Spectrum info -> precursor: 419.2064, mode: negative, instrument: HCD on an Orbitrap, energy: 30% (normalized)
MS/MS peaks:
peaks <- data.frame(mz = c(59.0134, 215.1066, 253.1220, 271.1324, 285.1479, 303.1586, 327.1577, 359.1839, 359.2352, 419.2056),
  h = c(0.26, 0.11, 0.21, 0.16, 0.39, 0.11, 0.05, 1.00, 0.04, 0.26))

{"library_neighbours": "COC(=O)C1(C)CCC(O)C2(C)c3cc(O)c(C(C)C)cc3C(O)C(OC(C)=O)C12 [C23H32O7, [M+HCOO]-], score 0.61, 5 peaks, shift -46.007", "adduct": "[M-H]-", "candidate_formulas": "C14H31F3N6O3S (+1.5 ppm), C23H32O7 (-2.7 ppm), C15H33FN2O10 (+4.2 ppm); 53 CHNOPSFCl formulas within 5 ppm", "formula": "C23H32O7", "fragments": "359.1839 C21H27O5-, 285.1479 C18H21O3-, 59.0134 C2H3O2-", "class": "Diterpenoids", "smiles": "COC(=O)C1(C)CCC(O)C2(C)c3c(O)cc(C(C)C)cc3C(O)C(OC(C)=O)C12", "name": "Methyl 6-(acetyloxy)-1,7,11-trihydroxyabieta-8(14),9(11),12-trien-18-oate"}
